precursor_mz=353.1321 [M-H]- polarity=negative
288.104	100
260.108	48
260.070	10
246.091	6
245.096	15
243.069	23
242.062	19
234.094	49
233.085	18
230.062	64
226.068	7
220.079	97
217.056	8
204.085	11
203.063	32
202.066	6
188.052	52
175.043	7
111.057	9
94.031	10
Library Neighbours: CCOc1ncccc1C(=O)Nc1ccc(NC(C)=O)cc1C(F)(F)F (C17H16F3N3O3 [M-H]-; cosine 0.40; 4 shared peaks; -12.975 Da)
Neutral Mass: 354.1391
Formula: C17H20F2N2O4
Fragments: 288.104 C16H15FNO3-; 230.062 C13H9FNO2-; 188.052 C11H7FNO-
Smiles: NC(=O)C1(O)CCN(C(=O)C2(c3ccc(F)cc3F)CCOCC2)C1
Instrument: Bruker timsTOF Pro 2
Collision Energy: 40 eV
Ccs: 176.2
